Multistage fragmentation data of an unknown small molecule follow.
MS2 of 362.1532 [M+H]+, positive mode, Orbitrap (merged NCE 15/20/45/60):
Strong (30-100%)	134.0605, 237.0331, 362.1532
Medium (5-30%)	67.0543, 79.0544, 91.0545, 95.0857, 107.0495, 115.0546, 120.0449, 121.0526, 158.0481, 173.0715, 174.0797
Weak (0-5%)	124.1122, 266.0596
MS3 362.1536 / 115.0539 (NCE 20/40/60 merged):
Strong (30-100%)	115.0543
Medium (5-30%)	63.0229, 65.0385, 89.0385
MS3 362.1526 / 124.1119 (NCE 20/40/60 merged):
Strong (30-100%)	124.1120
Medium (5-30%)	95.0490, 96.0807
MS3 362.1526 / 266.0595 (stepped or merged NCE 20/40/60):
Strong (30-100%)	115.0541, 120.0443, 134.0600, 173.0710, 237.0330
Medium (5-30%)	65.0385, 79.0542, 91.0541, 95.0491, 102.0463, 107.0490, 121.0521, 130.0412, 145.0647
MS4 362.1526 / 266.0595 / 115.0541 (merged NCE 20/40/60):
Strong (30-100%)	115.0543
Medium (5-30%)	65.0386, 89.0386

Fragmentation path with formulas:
C18H24N3O3S+, minus C10H10N2O3S gives C8H14N+
C18H24N3O3S+, minus C7H12 gives C11H12N3O3S+
What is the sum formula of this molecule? C18H23N3O3S
Compound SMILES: COc1ccccc1-n1cc(S(=O)(=O)N2CC3(CCCCC3)C2)cn1
Compound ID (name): 2-{[1-(2-methoxyphenyl)-1H-pyrazol-4-yl]sulfonyl}-2-azaspiro[3.5]nonane
